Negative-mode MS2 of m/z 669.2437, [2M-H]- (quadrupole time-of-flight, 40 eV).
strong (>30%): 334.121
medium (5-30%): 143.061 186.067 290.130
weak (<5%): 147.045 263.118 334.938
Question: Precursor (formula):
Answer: C38H33N6O6-
Question: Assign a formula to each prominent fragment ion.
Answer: 334.121 C19H16N3O3-, 290.130 C18H16N3O-, 143.061 C9H7N2-
Question: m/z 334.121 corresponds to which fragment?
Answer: C19H16N3O3-
Question: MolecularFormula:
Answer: C19H17N3O3
Question: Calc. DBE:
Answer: 13
Question: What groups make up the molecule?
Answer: carboxylic acid, amide, benzene ring, pyrazole
Question: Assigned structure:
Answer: O=C(NC(Cc1ccccc1)C(=O)O)c1cnn(-c2ccccc2)c1
